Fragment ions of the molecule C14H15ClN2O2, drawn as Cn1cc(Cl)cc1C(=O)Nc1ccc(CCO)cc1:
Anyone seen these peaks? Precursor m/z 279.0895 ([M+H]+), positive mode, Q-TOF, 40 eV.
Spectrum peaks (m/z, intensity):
-----
peak 77.039 / 2
peak 78.034 / 7
peak 81.058 / 6
peak 87.000 / 7
peak 106.066 / 16
peak 114.011 / 19
peak 116.026 / 11
peak 118.066 / 3
peak 142.006 / 100
-----
